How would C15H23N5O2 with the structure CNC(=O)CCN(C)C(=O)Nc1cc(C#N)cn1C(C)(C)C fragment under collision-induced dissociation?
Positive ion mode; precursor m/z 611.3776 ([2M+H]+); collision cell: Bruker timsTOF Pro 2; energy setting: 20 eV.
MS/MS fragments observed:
{117.1036, 16.8} | {306.1931, 100.0}
